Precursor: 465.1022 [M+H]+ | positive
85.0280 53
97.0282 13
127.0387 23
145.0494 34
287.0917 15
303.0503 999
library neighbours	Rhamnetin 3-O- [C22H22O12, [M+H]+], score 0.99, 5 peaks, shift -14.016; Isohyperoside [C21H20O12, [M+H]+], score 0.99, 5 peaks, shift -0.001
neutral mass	464.0955
formula	C21H20O12
neutral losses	C6H10O5 (an anhydrohexose) to 303.0503
smiles	c1cc(-c2oc3cc(O)cc(O)c3c(=O)c2OC2OC(CO)C(O)C(O)C2O)cc(O)c1O
reported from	Hypericum perforatum, Malus pumila, Malus domestica and others
instrument	Orbitrap ID-X
collision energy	NCE 20%
